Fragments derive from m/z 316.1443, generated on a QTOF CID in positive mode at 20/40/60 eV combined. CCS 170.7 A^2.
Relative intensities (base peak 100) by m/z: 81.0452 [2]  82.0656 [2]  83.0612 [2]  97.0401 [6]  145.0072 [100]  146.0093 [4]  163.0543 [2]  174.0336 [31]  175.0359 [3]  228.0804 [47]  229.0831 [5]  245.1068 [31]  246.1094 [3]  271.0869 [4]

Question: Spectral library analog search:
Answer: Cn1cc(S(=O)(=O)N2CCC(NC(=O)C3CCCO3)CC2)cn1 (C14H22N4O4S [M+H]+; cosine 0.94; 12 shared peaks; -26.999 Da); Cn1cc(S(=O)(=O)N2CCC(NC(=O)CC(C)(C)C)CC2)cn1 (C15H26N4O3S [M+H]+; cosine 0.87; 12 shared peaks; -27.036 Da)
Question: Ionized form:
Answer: [M+H]+
Question: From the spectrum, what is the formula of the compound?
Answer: C12H21N5O3S
Question: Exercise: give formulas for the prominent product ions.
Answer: 245.1068 C9H17N4O2S+, 228.0804 C9H14N3O2S+, 174.0336 C5H8N3O2S+, 145.0072 C4H5N2O2S+, 97.0401 C4H5N2O+
Question: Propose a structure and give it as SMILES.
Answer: CCNC(=O)NC1CCN(S(=O)(=O)c2cnn(C)c2)CC1
